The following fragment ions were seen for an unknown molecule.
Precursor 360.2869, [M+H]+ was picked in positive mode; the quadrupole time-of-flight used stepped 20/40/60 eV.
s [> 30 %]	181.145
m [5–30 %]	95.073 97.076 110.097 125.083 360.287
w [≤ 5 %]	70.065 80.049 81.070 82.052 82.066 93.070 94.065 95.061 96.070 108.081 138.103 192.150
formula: C19H33N7
smiles: CN(Cc1cn(C(C)(C)C)nn1)CC1CCCN(C)C1c1cncn1C
